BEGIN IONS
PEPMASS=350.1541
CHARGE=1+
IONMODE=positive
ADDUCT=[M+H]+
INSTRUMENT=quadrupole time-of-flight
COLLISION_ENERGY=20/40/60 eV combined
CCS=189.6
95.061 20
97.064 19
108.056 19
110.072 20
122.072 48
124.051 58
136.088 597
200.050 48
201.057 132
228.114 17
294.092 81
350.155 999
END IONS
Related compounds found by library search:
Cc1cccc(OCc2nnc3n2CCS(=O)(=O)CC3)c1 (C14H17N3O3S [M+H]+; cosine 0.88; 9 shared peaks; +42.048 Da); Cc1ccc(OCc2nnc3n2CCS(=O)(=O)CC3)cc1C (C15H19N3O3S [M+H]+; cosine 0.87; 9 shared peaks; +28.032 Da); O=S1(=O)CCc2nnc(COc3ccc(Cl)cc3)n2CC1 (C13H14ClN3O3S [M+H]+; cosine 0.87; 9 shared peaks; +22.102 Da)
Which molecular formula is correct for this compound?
C17H23N3O3S
Peak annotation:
294.092 C13H16N3O3S+; 136.088 C7H10N3+; 124.051 C5H6N3O+; 122.072 C6H8N3+
Losses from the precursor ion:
C4H8 (butene) to 294.092
Report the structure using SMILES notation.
CC(C)(C)c1ccc(OCc2nnc3n2CCS(=O)(=O)CC3)cc1
